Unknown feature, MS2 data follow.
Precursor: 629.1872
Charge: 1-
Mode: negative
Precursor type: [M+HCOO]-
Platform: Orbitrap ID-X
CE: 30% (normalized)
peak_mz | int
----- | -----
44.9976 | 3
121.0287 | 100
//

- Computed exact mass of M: 584.1894
- What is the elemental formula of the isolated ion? C31H33O14-
- Identify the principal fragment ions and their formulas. 44.9976 CHO2-
- Elemental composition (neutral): C30H32O12
- Which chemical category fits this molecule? Lipids and lipid-like molecules / Prenol lipids
- Best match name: Benzoylalbiflorin
- Candidate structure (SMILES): c1ccc(C(=O)OCC23C(=O)OC4(C)CC(O)C2CC43OC2OC(COC(=O)c3ccccc3)C(O)C(O)C2O)cc1
- Organism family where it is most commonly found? Paeoniaceae
